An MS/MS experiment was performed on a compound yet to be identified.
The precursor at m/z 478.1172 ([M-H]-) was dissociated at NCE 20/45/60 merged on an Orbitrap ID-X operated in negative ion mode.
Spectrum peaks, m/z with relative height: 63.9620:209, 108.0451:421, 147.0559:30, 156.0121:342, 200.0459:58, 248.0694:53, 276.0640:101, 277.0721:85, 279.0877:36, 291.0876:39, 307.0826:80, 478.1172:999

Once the [M-H]- adduct is accounted for, M = 478.1172 + 1.0073 = 479.1245 Da.
Of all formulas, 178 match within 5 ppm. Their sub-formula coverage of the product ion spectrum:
C22H24F2N3O3PS +0.1 ppm, 100%
C23H24ClF2N3O2S -0.2 ppm, 100%
C17H26ClN5O7S +0.7 ppm, 100%
C16H26N5O8PS +1.1 ppm, 100%
C23H21N5O5S -3.9 ppm, 100%
Coverage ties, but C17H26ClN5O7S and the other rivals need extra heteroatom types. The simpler C23H21N5O5S is right (-3.9 ppm; RDBE 16).
Candidate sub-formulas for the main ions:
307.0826 C16H11N4O3-, loss of C7H9NO2S
291.0876 C16H11N4O2-, loss of C7H9NO3S
279.0877 C15H11N4O2-, loss of C8H9NO3S
277.0721 C15H9N4O2-, loss of C8H11NO3S
156.0121 C6H6NO2S-, loss of C17H14N4O3
63.9620 O2S-, loss of C23H20N5O3
Identity: Avosentan, C23H21N5O5S, structure COc1ccccc1Oc1c(NS(=O)(=O)c2ccc(C)cn2)nc(-c2ccncc2)nc1OC.
Class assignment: Diazines / Pyrimidines and pyrimidine derivatives
